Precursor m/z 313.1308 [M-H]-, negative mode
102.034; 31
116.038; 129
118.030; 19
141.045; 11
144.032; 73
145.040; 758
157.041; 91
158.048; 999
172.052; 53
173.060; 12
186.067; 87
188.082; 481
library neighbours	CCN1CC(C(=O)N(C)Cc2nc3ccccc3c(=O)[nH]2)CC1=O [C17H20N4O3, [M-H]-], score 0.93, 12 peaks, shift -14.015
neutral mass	314.1379
candidate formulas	C16H18N4O3 (+0.6 ppm), C9H24ClN6O2P (-1.9 ppm), C11H21F3N4OS (-2.4 ppm), C12H22F3N2O2P (+3.1 ppm), C13H24F2O4S (+5.5 ppm); 41 CHNOPSFCl formulas within 10 ppm
formula	C16H18N4O3
precursor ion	C16H17N4O3-
fragments	188.082 C10H10N3O-, 158.048 C9H6N2O-, 157.041 C9H5N2O-, 145.040 C8H5N2O-, 116.038 C7H4N2-
rdbe	10
smiles	CN1CC(C(=O)N(C)Cc2nc3ccccc3c(=O)[nH]2)CC1=O
name	N,1-dimethyl-5-oxo-N-[(4-oxo-3,4-dihydroquinazolin-2-yl)methyl]pyrrolidine-3-carboxamide
instrument	Bruker timsTOF Pro 2
collision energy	60 eV
ccs	176.1
